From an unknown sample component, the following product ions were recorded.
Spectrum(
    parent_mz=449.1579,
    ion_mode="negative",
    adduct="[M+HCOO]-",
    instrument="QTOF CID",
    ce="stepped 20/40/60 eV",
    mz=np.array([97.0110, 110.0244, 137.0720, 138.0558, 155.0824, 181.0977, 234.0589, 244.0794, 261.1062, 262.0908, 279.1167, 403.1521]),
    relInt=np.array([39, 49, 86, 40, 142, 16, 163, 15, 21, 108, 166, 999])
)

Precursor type [M+HCOO]-; M(neutral) = 449.1579 - 44.9982 = 404.1597 Da.
Formula: C21H28N2O2S2, +1.2 ppm, RDBE 9 (one of 146 candidates at 10 ppm).
How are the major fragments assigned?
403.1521 C21H27N2O2S2-, loss of formic acid from the adduct (CH2O2)
279.1167 C14H19N2O2S-, loss of C8H10O2S
262.0908 C14H16NO2S-, loss of C8H13NO2S
234.0589 C12H12NO2S-, loss of C10H17NO2S
155.0824 C7H11N2O2-, loss of C15H18O2S2
138.0558 C7H8NO2-, loss of C15H21NO2S2
137.0720 C7H9N2O-, loss of C15H20O3S2
Suggested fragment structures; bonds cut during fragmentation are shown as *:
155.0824 *NC(=O)C1CCCC1C(=O)N*
Structure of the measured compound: N1,N2-bis[1-(thiophen-2-yl)propan-2-yl]cyclopentane-1,2-dicarboxamide, C21H28N2O2S2, CC(Cc1cccs1)NC(=O)C1CCCC1C(=O)NC(C)Cc1cccs1.
